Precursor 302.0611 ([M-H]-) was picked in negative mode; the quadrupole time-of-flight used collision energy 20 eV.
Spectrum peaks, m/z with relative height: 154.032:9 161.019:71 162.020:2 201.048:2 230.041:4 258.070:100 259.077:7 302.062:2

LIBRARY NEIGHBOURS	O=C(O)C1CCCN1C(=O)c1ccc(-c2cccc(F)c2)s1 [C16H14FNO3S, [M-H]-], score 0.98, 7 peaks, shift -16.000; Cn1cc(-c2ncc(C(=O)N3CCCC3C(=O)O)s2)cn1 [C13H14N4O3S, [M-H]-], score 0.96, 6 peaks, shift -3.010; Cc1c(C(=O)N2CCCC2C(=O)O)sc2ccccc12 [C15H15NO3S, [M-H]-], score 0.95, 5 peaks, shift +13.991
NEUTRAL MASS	303.0678
CANDIDATE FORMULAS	C14H13N3O3S (+2.0 ppm), C12H15FNO5P (+3.9 ppm), C9H14ClN7OS (+4.8 ppm), C14H13F4NS (-7.0 ppm); 52 CHNOPSFCl formulas within 10 ppm
FORMULA	C14H13N3O3S
FRAGMENTS	258.070 C13H12N3OS-; 230.041 C11H8N3OS-; 161.019 C8H5N2S-
GROUPS	carboxylic acid, amide, pyridine, pyrrolidine, thiazole
SMILES	c1nc(-c2ccncc2)sc1C(=O)N1CCCC1C(=O)O
